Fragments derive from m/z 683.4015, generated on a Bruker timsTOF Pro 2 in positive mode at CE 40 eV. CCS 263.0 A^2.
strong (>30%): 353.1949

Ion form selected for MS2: [2M+Na]+. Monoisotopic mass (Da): 330.2056. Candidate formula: C18H26N4O2. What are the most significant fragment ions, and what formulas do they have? 353.1949 C18H26N4NaO2+.
